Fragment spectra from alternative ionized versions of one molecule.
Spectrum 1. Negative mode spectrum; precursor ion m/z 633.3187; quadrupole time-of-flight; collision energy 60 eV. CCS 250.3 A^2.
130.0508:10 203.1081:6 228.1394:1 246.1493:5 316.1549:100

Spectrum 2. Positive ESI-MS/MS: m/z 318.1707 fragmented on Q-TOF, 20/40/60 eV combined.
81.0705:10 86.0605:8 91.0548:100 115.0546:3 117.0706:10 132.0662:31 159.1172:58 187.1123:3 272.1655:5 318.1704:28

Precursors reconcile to 317.1630 from 633.3187 as [2M-H]-, 317.1634 from 318.1707 as [M+H]+.
1. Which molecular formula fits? C18H23NO4
2. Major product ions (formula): from the [M+H]+ precursor, 159.1172 C12H15+; 132.0662 C5H10NO3+; 117.0706 C9H9+; 91.0548 C7H7+; 81.0705 C6H9+
3. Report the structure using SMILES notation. O=C(O)C1CN(C(=O)C2CCC(c3ccccc3)CC2)CCO1
